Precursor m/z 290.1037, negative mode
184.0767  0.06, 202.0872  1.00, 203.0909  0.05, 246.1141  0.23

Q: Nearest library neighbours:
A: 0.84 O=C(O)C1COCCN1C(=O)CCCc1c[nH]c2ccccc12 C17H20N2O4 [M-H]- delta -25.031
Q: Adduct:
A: [M-H]-
Q: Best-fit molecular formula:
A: C15H17NO5
Q: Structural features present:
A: carboxylic acid, amide, benzene ring
Q: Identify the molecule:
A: 1-(1,4-dioxane-2-amido)-2,3-dihydro-1H-indene-1-carboxylic acid
Q: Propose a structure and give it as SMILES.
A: O=C(NC1(C(=O)O)CCc2ccccc21)C1COCCO1
Q: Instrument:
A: Bruker timsTOF Pro 2
Q: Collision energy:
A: 20 eV
Q: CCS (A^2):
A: 171.9
